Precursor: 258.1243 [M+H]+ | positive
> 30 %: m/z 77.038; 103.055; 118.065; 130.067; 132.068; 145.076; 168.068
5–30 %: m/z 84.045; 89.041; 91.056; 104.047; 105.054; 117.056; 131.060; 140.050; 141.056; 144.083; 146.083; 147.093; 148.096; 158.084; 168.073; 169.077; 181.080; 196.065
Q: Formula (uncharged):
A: C14H15N3O2
Q: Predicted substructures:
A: amide; lactam; benzene ring; indole
Q: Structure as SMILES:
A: N(C(=O)C1CNC(=O)C1)c1ccc2[nH]c(C)cc2c1
Q: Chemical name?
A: N-(2-methyl-1H-indol-5-yl)-5-oxopyrrolidine-3-carboxamide
Q: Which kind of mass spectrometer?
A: Bruker timsTOF Pro 2
Q: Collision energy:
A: 60 eV
Q: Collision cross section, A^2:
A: 164.9
